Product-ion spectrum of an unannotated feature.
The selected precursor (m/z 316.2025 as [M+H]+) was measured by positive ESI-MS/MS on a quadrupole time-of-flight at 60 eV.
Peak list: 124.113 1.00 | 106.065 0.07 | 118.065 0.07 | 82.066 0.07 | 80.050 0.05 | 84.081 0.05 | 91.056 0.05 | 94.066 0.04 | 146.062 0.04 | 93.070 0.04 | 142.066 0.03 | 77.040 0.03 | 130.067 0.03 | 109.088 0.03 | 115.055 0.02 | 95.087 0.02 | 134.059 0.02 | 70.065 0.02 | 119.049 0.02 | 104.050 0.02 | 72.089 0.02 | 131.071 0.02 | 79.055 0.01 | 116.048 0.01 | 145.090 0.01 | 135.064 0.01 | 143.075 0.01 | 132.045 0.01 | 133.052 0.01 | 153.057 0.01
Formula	C18H25N3O2
Smiles	C1CCCN1C(C(=O)Nc1cccc(C(=O)NC)c1C)C1CC1
Name	3-[2-cyclopropyl-2-(pyrrolidin-1-yl)acetamido]-N,2-dimethylbenzamide
